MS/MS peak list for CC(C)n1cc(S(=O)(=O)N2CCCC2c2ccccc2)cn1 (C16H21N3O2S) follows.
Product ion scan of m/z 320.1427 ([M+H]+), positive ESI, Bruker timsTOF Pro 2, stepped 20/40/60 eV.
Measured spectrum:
Dominant: [91.055; 130.992; 131.087; 200.050; 320.144]
Intermediate: [115.055; 116.063; 129.071; 146.097; 173.039; 278.097]
Minor: [202.065]
